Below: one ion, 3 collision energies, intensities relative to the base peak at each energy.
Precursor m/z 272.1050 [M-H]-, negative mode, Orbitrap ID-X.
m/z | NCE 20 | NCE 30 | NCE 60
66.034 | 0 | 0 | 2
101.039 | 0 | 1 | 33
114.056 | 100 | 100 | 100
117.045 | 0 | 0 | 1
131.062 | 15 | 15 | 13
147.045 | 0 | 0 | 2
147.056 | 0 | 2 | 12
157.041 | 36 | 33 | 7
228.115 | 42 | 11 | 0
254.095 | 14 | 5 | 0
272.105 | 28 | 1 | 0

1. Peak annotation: 254.095 C14H12N3O2-, 228.115 C13H14N3O-, 157.041 C9H5N2O-, 131.062 C8H7N2-, 114.056 C5H8NO2-
2. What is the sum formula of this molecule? C14H15N3O3
3. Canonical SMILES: O=C(O)C1CCCN1C(=O)Cc1[nH]nc2ccccc12
